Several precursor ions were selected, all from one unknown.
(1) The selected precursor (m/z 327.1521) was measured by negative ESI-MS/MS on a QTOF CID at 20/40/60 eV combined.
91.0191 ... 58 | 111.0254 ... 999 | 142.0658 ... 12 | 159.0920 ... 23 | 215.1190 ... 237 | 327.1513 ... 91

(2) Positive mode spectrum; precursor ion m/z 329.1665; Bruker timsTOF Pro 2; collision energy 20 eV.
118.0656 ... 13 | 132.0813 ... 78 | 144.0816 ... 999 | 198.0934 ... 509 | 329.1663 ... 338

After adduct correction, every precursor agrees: 328.1594 from 327.1521 as [M-H]-; 328.1592 from 329.1665 as [M+H]+.
{"formula": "C19H21FN2O2", "fragments": "from the [M-H]- precursor, 215.1190 C13H15N2O-; 111.0254 C6H4FO-; 91.0191 C6H3O-", "smiles": "OC(CNCCc1c[nH]c2ccccc12)COc1ccc(F)cc1"}
